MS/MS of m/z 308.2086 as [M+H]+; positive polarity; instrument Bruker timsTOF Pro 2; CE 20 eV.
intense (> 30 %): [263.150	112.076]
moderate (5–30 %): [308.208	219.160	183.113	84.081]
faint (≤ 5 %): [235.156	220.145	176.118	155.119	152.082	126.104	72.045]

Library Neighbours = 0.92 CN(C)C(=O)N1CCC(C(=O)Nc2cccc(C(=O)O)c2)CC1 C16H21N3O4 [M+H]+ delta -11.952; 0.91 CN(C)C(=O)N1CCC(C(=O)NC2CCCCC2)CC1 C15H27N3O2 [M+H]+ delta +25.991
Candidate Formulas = C15H25N5O2 (+1.6 ppm), C12H26FN5O3 (-2.1 ppm), C13H30N3O3P (-3.8 ppm), C14H30ClN3O2 (-4.3 ppm), C14H29NO6 (+6.0 ppm); 9 CHNOPSFCl formulas within 10 ppm
Formula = C15H25N5O2
Precursor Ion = C15H26N5O2+
Smiles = CCc1nn(C)cc1NC(=O)C1CCN(C(=O)N(C)C)CC1
